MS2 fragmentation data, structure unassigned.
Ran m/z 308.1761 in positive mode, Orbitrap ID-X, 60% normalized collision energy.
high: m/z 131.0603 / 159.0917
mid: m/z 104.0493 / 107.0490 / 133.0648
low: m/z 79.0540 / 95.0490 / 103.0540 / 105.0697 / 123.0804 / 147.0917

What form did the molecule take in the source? [M+H]+
Based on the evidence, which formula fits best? C19H21N3O
Detected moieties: amide, benzene ring, pyrazole
Top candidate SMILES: CCn1nc(CNC(=O)c2cc(C)cc(C)c2)c2ccccc21
Putative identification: N-[(1-ethyl-1H-indazol-3-yl)methyl]-3,5-dimethylbenzamide
